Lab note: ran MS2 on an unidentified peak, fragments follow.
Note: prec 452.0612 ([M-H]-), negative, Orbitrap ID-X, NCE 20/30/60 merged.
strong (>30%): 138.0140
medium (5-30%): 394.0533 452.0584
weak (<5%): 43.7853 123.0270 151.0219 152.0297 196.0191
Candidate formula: C21H18F3NO3S2. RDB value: 12. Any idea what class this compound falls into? Benzenoids > Benzene and substituted derivatives > Phenoxyacetic acid derivatives. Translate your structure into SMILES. Cc1cc(SCc2sc(-c3ccc(C(F)(F)F)cc3)nc2C)ccc1OCC(=O)O.
